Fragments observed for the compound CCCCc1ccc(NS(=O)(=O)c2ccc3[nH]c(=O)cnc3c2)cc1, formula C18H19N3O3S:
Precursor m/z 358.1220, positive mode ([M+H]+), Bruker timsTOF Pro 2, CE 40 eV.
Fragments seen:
[92.050, 16] C6H6N+, [106.066, 62] C7H8N+, [118.053, 6] C7H6N2+, [128.038, 2], [146.048, 100] C8H6N2O+, [149.120, 3] C10H15N+
CCS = 187.5
